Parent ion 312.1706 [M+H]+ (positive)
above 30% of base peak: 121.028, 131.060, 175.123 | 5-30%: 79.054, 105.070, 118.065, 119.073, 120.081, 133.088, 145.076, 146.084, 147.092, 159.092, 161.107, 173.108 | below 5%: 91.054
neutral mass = 311.1634
formula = C18H21N3O2
fragments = 175.123 C11H15N2+; 161.107 C10H13N2+; 159.092 C10H11N2+; 131.060 C8H7N2+; 121.028 C7H5O2+
class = Benzenoids > Benzene and substituted derivatives > Benzoic acids and derivatives
groups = amide; phenol; aniline nitrogen; benzene ring
smiles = CCN(CC)c1ccc(C=NNC(=O)c2ccc(O)cc2)cc1
instrument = Orbitrap ID-X
collision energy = NCE 60%
